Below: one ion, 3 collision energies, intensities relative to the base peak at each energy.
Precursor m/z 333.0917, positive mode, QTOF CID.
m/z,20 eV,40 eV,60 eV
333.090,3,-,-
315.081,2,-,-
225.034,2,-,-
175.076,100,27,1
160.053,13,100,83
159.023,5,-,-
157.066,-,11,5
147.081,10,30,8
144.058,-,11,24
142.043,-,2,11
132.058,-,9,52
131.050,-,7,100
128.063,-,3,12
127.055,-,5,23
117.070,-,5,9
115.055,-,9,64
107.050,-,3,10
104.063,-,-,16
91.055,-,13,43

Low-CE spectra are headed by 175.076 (C11H11O2+); high-CE spectra are headed by 131.050 (C9H7O+).
- Which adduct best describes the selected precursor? [M+H]+
- Major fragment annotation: 175.076 C11H11O2+, 160.053 C10H8O2+, 157.066 C11H9O+, 147.081 C10H11O+, 144.058 C10H8O+, 142.043 C10H6O+, 132.058 C9H8O+, 131.050 C9H7O+
- State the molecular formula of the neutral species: C16H16N2O4S
- SMILES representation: COc1ccccc1C1CC1C(=O)NCc1nc(C(=O)O)cs1
- Compound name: 2-({[2-(2-methoxyphenyl)cyclopropyl]formamido}methyl)-1,3-thiazole-4-carboxylic acid
